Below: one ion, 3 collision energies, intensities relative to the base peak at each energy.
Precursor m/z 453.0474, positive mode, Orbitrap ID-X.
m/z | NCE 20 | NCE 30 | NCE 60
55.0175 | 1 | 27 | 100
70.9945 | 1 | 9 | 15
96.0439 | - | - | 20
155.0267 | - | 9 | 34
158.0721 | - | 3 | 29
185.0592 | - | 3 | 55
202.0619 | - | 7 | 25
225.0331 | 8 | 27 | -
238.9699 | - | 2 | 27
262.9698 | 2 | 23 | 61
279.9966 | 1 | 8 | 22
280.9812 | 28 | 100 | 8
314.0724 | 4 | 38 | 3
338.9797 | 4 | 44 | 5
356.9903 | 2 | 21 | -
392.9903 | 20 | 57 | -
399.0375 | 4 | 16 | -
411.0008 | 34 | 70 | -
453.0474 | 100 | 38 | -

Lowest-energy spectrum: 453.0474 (C19H22BrN2O4S+) on top. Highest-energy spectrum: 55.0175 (C3H3O+) on top.
adduct: [M+H]+
fragments: 411.0008 C16H16BrN2O4S+, 399.0375 C16H20BrN2O3S+, 392.9903 C16H14BrN2O3S+, 338.9797 C13H12BrN2O2S+, 314.0724 C16H14N2O3S+, 280.9812 C12H10BrO3+, 279.9966 C12H11BrNO2+, 238.9699 C10H8BrO2+
formula: C19H21BrN2O4S
smiles: COc1ccc(Br)cc1C1C(C(=O)OC(C)C)=C(C)N=C2SCCC(=O)N21
